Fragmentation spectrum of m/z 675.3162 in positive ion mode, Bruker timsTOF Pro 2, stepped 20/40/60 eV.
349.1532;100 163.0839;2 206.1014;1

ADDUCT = [2M+Na]+
FORMULA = C19H22N2O3
GROUPS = amide, benzene ring
SMILES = N1(C(C)=O)CCCN(C(=O)COc2ccc3ccccc3c2)CC1
